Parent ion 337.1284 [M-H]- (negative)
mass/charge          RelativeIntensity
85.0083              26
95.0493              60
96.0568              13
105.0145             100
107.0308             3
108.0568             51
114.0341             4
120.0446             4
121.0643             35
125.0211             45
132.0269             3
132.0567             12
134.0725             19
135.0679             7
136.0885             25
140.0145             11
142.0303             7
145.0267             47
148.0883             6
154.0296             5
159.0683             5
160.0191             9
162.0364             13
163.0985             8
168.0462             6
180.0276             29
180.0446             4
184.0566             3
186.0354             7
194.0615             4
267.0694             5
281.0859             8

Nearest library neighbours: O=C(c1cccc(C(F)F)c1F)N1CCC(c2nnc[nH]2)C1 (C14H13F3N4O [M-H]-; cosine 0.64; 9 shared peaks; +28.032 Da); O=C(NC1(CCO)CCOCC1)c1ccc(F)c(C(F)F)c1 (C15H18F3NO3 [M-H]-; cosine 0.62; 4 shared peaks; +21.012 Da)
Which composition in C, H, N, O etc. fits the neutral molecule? C16H17F3N4O
Precursor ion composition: C16H16F3N4O-
Annotate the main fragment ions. 108.0568 C5H6N3-, 105.0145 C7H2F-, 95.0493 C6H7O-
Proposed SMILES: Cc1nc(C2CCCN(C(=O)c3ccc(F)c(C(F)F)c3)C2)n[nH]1
MS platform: Bruker timsTOF Pro 2
Energy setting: 60 eV
Collision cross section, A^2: 173.0
